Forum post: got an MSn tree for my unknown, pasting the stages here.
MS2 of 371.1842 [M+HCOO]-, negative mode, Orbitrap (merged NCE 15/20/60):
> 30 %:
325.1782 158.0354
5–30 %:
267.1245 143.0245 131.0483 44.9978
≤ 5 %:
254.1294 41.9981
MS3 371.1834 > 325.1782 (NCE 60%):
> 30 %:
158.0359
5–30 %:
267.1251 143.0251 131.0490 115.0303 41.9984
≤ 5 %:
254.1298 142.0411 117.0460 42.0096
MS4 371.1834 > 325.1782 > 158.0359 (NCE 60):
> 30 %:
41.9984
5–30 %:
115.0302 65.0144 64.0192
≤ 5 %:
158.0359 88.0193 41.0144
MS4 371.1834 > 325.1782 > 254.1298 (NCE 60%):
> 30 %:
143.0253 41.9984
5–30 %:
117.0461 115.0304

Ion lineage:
C18H23N6O3- -(CH2O2)-> C17H21N6O-
FORMULA: C17H22N6O
SMILES: CCn1nnnc1-c1cccc(NC(=O)N2CCC(C3CC3)C2)c1
